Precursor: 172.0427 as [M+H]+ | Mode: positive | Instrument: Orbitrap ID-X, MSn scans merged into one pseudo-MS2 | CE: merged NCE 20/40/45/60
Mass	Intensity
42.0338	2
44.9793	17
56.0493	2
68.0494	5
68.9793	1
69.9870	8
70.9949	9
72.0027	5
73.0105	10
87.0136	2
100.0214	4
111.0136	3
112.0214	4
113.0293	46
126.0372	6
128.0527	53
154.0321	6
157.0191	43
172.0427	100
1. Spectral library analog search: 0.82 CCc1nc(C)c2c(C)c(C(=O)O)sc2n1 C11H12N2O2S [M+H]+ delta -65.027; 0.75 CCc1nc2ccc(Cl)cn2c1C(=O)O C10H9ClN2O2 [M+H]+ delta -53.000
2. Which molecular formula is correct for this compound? C7H9NO2S
3. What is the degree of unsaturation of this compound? 4
4. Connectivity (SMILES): CCc1nc(C)c(C(=O)O)s1
